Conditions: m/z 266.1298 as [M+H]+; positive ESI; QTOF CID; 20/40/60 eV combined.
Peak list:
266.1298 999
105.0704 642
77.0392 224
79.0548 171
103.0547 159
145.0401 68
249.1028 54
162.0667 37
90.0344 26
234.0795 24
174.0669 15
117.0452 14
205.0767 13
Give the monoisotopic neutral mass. 265.1215. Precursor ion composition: C16H16N3O+. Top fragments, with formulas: 249.1028 C16H13N2O+; 162.0667 C8H8N3O+; 145.0401 C8H5N2O+; 105.0704 C8H9+; 103.0547 C8H7+; 79.0548 C6H7+; 77.0392 C6H5+. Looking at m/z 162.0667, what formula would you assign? C8H8N3O+. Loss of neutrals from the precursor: H3N (ammonia) to 249.1028. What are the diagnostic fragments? 77.0392 = phenyl. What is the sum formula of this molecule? C16H15N3O. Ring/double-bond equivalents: 11. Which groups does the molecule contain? benzene ring; pyrimidine. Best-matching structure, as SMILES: O=c1[nH]c(NCCc2ccccc2)nc2ccccc12.
